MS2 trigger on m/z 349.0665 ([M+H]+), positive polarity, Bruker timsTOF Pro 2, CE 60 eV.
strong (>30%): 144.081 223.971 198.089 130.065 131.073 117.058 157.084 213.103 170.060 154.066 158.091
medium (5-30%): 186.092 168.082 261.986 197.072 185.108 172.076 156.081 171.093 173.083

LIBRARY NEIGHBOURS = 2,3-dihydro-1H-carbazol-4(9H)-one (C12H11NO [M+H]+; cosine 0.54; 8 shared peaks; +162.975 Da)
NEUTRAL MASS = 348.0586
FORMULA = C15H17BrN4O
SMILES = CCn1nncc1C(=O)N1CCCc2ccc(Br)c(C)c21
